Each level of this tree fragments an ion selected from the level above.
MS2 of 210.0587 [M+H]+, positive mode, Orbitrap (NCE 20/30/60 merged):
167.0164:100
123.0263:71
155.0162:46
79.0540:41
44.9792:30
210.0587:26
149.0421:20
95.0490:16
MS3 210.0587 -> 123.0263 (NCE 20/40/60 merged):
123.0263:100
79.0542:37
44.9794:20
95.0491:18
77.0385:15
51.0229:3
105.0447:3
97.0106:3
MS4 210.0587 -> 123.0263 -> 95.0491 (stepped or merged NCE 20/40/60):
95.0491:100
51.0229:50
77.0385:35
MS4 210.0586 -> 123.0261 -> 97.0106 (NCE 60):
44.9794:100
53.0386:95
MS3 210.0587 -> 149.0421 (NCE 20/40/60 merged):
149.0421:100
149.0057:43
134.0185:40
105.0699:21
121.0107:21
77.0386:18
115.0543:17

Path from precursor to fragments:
C10H12NO2S+ -(CH3NO2)-> C9H9S+
formula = C10H11NO2S
smiles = O=C(O)c1cc2c(s1)CN(C1CC1)C2
